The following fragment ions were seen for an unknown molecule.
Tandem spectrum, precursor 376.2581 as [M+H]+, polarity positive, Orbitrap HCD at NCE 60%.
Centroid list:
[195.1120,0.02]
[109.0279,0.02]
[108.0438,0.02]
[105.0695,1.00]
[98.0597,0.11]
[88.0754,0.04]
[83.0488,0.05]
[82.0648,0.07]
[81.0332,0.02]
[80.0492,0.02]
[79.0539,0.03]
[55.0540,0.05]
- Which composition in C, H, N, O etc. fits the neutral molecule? C21H33N3O3
- Inferred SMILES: CCOC1CC(CNC(=O)N(C)Cc2cccc(C)c2)(N2CCOCC2)C1
